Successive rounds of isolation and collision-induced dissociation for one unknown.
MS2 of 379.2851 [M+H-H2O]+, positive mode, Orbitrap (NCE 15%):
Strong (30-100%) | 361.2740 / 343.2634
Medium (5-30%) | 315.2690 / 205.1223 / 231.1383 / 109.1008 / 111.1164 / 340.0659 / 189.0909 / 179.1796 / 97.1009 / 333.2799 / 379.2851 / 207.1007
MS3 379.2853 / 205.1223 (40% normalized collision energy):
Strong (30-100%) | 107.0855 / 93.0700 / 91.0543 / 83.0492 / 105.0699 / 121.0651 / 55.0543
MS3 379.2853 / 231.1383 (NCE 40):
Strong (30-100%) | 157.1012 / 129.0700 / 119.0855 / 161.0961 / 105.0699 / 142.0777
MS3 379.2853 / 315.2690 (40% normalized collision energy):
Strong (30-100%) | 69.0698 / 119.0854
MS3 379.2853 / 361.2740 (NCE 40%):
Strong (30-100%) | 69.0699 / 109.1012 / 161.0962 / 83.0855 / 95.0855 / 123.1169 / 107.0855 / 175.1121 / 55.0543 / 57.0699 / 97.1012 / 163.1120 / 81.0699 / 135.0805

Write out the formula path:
C23H39O4+, minus C10H22O2 gives C13H17O2+
C23H39O4+, minus C8H20O2 gives C15H19O2+
C23H39O4+, minus CH4O3 gives C22H35O+
C23H39O4+, minus H2O gives C23H37O3+
State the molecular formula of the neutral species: C23H40O5
Report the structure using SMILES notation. CCC(C)CC(C)CC(CO)CC(C)C=C(C)C=C(CC(C)C(=O)O)C(=O)O
Compound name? Radiclonic acid
